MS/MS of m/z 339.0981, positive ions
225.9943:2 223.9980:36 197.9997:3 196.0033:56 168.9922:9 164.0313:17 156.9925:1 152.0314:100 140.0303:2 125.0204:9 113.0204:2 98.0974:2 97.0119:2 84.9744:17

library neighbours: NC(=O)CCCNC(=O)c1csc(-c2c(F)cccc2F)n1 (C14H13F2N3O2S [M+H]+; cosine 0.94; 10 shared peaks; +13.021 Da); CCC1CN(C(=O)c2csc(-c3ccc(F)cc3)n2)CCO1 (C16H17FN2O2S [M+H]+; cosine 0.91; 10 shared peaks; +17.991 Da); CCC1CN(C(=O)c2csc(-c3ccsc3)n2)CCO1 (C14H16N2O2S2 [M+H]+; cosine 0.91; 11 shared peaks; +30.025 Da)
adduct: [M+H]+
formula: C16H16F2N2O2S
name: 4-[2-(2,6-difluorophenyl)-1,3-thiazole-4-carbonyl]-2,6-dimethylmorpholine
smiles: CC1CN(C(=O)c2csc(-c3c(F)cccc3F)n2)CC(C)O1
instrument: Bruker timsTOF Pro 2
collision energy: 60 eV
ccs: 174.4
